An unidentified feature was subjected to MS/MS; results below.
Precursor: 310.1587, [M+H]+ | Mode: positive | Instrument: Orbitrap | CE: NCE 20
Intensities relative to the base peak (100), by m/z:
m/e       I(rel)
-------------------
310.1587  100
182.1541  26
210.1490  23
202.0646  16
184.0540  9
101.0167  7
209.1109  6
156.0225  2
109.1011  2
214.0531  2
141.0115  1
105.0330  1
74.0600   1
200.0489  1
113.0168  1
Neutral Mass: 309.1511
Precursor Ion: C15H24N3O2S+
Formula: C15H23N3O2S
Groups: amide; tertiary amine; morpholine; thiazole
Smiles: O=C(CN1CCOC2(CCCCCC2)C1)Nc1nccs1
